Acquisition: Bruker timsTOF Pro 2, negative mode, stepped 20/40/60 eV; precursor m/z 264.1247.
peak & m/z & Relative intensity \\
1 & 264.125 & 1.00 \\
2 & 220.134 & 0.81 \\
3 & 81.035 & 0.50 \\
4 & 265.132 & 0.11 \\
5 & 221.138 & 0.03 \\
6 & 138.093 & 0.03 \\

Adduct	[M-H]-
Neutral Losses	CO2 (carbon dioxide) to 220.134
Formula	C14H19NO4
Smiles	C(=O)(O)CCC1CCCCN1C(=O)c1occc1C
